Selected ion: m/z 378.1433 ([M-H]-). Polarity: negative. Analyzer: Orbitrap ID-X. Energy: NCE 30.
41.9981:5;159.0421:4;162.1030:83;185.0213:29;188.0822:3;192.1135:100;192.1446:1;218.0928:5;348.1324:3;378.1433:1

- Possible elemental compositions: C19H20F3N3O2 (-0.5 ppm), C14H23F6N3S (-2.9 ppm), C15H30N3O2PS2 (-3.0 ppm), C15H29Cl2F2NO3 (+3.5 ppm), C17H25F3NO3P (-4.8 ppm); 49 CHNOPSFCl formulas within 5 ppm
- Top-ranked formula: C19H20F3N3O2
- What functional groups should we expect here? amide; benzene ring; imidazole; trifluoromethyl
- Connectivity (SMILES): O=C(Cc1ccc(C(F)(F)F)cc1)N1CCc2[nH]cnc2C12CCOCC2
